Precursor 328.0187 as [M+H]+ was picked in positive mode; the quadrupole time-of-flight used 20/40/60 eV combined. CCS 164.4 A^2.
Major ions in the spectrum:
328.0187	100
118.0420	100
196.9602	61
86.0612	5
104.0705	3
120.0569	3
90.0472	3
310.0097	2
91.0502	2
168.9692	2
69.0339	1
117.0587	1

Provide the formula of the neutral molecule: C13H14BrNO4. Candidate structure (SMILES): O=C(NC1COCC1O)C1COc2ccc(Br)cc21.
